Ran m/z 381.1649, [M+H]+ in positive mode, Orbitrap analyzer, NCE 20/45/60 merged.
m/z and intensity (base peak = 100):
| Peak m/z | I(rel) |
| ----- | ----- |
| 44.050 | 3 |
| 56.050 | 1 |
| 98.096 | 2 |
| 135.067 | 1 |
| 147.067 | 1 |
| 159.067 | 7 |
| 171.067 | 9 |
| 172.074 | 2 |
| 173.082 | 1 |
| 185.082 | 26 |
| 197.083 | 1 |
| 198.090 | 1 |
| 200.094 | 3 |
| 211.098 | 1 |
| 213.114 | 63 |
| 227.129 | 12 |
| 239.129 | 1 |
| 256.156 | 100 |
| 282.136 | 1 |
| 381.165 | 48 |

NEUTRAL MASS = 380.1572
PRECURSOR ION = C17H20F3N6O+
FRAGMENTS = 256.156 C14H18N5+, 227.129 C13H15N4+, 213.114 C12H13N4+, 185.082 C10H9N4+, 171.067 C9H7N4+
FORMULA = C17H19F3N6O
RDBE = 10
GROUPS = urea, pyrrolidine, imidazole, trifluoromethyl
NAME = Upadacitinib
SMILES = CCC1CN(C(=O)NCC(F)(F)F)CC1c1cnc2cnc3[nH]ccc3n12
